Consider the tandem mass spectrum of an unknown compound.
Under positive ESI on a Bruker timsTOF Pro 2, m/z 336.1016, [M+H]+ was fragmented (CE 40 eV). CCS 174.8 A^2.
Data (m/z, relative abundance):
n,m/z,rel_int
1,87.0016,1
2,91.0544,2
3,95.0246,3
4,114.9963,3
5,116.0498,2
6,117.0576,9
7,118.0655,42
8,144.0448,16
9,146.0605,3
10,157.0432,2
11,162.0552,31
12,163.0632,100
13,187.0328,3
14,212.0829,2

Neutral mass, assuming [M+H]+: 336.1016 - 1.0073 = 335.0943 Da.
Taking C15H17N3O4S from the 74 candidates at 10 ppm (+1.0 ppm error, RDBE 9).
Peak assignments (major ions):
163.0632 C9H9NO2+, loss of C6H9N2O2S
162.0552 C9H8NO2+, loss of C6H10N2O2S
144.0448 C9H6NO+, loss of C6H12N2O3S
118.0655 C8H8N+, loss of C7H10N2O4S
117.0576 C8H7N+, loss of C7H11N2O4S
These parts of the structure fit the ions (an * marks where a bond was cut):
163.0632 *N1CCc2c(C(=O)O)cccc21
162.0552 *N1CCc2c(C(=O)O)cccc21
144.0448 *C(=O)c1cccc2c1CCN2*
118.0655 *c1cccc2c1CCN2*
Pretty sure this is CC(C)n1cnc(S(=O)(=O)N2CCc3c(C(=O)O)cccc32)c1 - formula checks out as C15H17N3O4S.
